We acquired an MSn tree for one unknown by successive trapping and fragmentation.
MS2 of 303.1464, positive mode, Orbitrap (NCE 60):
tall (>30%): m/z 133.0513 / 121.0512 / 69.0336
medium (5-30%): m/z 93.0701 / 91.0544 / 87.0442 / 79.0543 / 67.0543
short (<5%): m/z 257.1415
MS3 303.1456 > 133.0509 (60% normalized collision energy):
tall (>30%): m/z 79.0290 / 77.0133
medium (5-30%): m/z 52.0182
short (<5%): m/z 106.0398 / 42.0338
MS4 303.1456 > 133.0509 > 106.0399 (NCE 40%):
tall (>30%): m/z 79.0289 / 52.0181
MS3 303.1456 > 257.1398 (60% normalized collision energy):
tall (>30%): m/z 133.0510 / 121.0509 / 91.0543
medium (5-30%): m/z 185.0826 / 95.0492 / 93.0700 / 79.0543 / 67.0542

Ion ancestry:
C15H19N4O3+ -(C9H14O3)-> C6H5N4+ -(CHN)-> C5H4N3+
C15H19N4O3+ -(CH2O2)-> C14H17N4O+
{"adduct": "[M+H]+", "formula": "C15H18N4O3", "smiles": "N#Cc1cncnc1N1CCC(C2CCC(C(=O)O)O2)CC1"}
